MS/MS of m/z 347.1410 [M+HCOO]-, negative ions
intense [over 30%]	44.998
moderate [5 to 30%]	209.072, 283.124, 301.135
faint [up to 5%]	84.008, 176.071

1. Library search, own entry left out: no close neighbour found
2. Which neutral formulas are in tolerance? C17H19FN2O2 (-0.9 ppm), C14H23ClF4 (+1.2 ppm), C10H19FN8S (-3.1 ppm), C12H22F4N2S (-3.9 ppm); 16 CHNOPSFCl formulas within 5 ppm
3. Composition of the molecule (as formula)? C17H19FN2O2
4. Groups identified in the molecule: alcohol, urea, benzene ring, aryl fluoride
5. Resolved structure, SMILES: O=C(NCc1ccc(F)cc1)NCC(O)Cc1ccccc1
6. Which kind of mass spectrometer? Orbitrap ID-X
7. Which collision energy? 20% (normalized)
